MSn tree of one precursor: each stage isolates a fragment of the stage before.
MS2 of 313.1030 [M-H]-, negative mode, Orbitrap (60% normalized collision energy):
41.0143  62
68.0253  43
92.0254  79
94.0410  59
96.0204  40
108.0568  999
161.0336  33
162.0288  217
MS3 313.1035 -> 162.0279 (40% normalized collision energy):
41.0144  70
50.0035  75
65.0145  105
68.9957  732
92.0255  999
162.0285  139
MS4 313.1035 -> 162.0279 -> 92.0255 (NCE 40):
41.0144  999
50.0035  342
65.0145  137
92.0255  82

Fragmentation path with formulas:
C12H12F3N6O- -(C7H9N3O)-> C5H3F3N3- -(CHF3)-> C4H2N3-
- Composition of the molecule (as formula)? C12H13F3N6O
- Resolved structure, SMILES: c1n[nH]c(C2CCC(CNc3nccc(C(F)(F)F)n3)O2)n1
